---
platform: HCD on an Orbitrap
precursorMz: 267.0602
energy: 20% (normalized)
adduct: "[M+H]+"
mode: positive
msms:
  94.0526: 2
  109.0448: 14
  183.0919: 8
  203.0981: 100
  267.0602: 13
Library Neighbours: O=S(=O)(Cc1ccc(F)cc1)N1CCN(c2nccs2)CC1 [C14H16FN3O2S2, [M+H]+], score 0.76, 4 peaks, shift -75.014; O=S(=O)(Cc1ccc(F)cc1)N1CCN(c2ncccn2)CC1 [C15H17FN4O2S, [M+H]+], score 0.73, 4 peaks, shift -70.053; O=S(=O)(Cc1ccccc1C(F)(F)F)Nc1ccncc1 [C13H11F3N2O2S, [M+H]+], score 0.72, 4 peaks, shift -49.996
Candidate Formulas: C12H8F6 (-0.4 ppm), C20H7F (-1.0 ppm), C12H11FN2O2S (+1.5 ppm); 18 CHNOPSFCl formulas within 5 ppm
Formula: C12H11FN2O2S
Groups: sulfonamide; benzene ring; pyridine; aryl fluoride
Smiles: O=S(=O)(Cc1ccc(F)cc1)Nc1cccnc1
